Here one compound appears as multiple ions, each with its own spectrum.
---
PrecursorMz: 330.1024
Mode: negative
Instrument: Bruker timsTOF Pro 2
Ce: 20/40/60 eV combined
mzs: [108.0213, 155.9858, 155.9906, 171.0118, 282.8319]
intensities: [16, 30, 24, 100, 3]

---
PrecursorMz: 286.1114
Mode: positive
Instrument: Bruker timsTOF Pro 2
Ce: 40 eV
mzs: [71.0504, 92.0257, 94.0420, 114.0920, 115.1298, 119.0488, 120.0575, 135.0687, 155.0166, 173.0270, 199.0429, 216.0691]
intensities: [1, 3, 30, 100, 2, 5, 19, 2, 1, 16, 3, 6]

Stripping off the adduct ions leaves 285.1042 from 330.1024 as [M+HCOO]-, 285.1041 from 286.1114 as [M+H]+.
{"formula": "C13H19NO4S", "fragments": "from the [M+HCOO]- precursor, 171.0118 C7H7O3S-", "smiles": "CCCC(=O)NCCOc1ccc(S(C)(=O)=O)cc1"}
